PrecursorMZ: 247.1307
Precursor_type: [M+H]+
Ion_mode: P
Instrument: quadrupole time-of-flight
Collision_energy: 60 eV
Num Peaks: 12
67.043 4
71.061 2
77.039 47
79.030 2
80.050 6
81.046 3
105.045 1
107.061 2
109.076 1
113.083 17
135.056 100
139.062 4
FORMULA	C11H14N6O
SMILES	c12c(C(=O)Nc3nc(C)nn3C)n[nH]c1CCC2
